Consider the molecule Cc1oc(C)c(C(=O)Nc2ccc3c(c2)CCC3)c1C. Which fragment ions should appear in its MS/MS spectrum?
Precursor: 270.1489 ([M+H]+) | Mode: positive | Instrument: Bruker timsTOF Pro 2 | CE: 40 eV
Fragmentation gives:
67.0548 6
81.0702 3
95.0494 13
105.0704 2
109.0652 12
111.0808 8
132.0812 9
137.0603 100
Ion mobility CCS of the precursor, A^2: 167.8
